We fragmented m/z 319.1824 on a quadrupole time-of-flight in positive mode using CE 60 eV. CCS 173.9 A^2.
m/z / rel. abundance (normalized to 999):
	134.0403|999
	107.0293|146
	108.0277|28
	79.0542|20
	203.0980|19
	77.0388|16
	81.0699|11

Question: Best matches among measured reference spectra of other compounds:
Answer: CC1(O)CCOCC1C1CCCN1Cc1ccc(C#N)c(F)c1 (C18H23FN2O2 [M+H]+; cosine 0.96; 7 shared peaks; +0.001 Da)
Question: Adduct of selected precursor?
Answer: [M+H]+
Question: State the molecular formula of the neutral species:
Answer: C18H23FN2O2
Question: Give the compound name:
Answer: 4-fluoro-3-{[2-(4-hydroxy-4-methyloxan-3-yl)pyrrolidin-1-yl]methyl}benzonitrile
Question: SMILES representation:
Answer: C1(C)(O)CCOCC1C1CCCN1Cc1cc(C#N)ccc1F
